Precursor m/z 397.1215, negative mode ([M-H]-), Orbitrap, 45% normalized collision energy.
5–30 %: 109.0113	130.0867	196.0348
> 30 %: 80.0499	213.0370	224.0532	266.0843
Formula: C21H22N2O4S
Groups: amide, alcohol, benzene ring, pyrrolidine
Smiles: O=C(C(c1ccccc1)n1sc2ccccc2c1=O)N1CC(CO)C(CO)C1
